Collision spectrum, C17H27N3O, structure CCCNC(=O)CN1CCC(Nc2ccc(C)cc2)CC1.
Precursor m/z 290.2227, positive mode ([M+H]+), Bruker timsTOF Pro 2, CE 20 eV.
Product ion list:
major, over 30%: 96.0818 [C6H10N+] 183.1500 [C10H19N2O+] 290.2231 [C17H28N3O+]
moderate, 5 to 30%: 129.1031 [C6H13N2O+]
minor, up to 5%: 124.0765 [C7H10NO+] 160.1136 [C11H14N+] 203.1562 [C13H19N2+]
